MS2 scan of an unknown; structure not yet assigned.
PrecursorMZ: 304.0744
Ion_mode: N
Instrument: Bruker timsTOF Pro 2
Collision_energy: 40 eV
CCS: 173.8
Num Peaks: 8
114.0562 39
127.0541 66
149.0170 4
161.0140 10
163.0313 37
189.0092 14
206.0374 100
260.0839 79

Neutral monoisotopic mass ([M-H]-): 304.0744 + 1.0073 = 305.0817 Da
Accurate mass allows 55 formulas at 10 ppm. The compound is C16H16ClNO3 (-0.6 ppm, 9 rings plus double bonds).
Assigned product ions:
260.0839 C15H15ClNO-, loss of carbon dioxide (CO2)
206.0374 C11H9ClNO-, loss of C5H6O2
189.0092 C11H6ClO-, loss of C5H9NO2
163.0313 C10H8Cl-, loss of C6H7NO3
161.0140 C10H6Cl-, loss of C6H9NO3
149.0170 C9H6Cl-, loss of C7H9NO3
127.0541 C10H7-, loss of C6H8ClNO3
114.0562 C5H8NO2-, loss of C11H7ClO
Likely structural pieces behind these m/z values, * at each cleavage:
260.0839 *C1CCN(C(=O)C2C3Cc4cc(Cl)ccc4C32)C1
206.0374 *N(*)C(=O)C1C2Cc3cc(Cl)ccc3C21
189.0092 *C(=O)C1C2Cc3cc(Cl)ccc3C21
163.0313 *C1C2Cc3cc(Cl)ccc3C12
Output: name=1-{4-chloro-1H,1aH,6H,6aH-cyclopropa[a]indene-1-carbonyl}pyrrolidine-3-carboxylic acid; formula=C16H16ClNO3; smiles=O=C(O)C1CCN(C(=O)C2C3Cc4cc(Cl)ccc4C32)C1
